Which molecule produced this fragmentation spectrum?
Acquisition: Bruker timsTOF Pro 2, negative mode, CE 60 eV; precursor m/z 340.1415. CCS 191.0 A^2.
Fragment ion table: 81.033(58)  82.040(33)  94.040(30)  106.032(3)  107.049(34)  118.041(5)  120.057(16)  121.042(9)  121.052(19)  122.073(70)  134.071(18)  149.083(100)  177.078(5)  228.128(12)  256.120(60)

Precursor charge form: [M-H]-. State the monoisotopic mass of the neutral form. 341.1488. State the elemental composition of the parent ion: C17H18N5O3-. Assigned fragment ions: 256.120 C13H14N5O-, 149.083 C7H9N4-, 122.073 C6H8N3-, 82.040 C3H4N3-, 81.033 C5H5O-. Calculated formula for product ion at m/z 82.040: C3H4N3-. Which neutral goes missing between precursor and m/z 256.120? C4H4O2. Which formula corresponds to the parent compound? C17H19N5O3. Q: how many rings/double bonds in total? 11. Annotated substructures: carboxylic acid, amide, pyridine, piperidine. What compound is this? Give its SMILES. O=C(O)c1ccc(C(=O)N2CCCC(c3nncn3C3CC3)C2)nc1.
